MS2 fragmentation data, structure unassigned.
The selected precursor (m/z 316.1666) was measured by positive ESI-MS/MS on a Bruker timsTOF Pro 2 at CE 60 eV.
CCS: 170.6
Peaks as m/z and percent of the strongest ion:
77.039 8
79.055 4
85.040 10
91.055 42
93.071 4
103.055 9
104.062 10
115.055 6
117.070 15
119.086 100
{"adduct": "[M+H]+", "formula": "C17H21N3O3", "smiles": "c1cc(C)cc(CC(=O)NC2COCC2Oc2cn[nH]c2)c1C", "name": "2-(2,5-dimethylphenyl)-N-[(3S,4S)-4-(1H-pyrazol-4-yloxy)oxolan-3-yl]acetamide"}
